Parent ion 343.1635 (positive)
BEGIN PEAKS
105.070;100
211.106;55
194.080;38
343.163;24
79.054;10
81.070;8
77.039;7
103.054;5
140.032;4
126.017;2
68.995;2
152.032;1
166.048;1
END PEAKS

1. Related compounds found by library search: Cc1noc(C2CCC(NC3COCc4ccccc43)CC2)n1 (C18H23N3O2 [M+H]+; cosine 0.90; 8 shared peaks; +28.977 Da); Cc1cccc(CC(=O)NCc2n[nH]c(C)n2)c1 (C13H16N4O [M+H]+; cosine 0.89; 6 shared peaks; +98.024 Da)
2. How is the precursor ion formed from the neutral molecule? [M+H]+
3. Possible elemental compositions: C19H25ClF2O (+0.1 ppm), C17H21F3N2O2 (+2.1 ppm), C15H26F3O3P (-2.8 ppm), C22H21F3 (-9.7 ppm); 57 CHNOPSFCl formulas within 10 ppm
4. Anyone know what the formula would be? C17H21F3N2O2
5. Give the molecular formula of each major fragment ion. 211.106 C8H14F3N2O+; 194.080 C8H11F3NO+; 105.070 C8H9+
6. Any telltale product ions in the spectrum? 77.039 = phenyl
7. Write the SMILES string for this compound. C(F)(F)(F)C(=O)N1CCC(CNC(=O)Cc2ccc(C)cc2)CC1
8. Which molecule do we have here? 2-(4-methylphenyl)-N-{[1-(2,2,2-trifluoroacetyl)piperidin-4-yl]methyl}acetamide
9. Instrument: Bruker timsTOF Pro 2
10. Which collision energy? 20/40/60 eV combined
11. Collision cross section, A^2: 174.9
